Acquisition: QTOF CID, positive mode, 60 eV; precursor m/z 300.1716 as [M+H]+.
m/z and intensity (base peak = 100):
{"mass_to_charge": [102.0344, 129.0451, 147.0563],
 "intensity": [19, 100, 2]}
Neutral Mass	299.1634
Candidate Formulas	C15H26NO3P (-2.4 ppm), C17H21N3O2 (+3.2 ppm), C14H25ClF3N (+5.2 ppm), C13H27ClFNO3 (-6.8 ppm); 22 CHNOPSFCl formulas within 10 ppm
Formula	C17H21N3O2
Smiles	CC(C)(NC(=O)c1nccc2cccnc12)C1CCCCO1
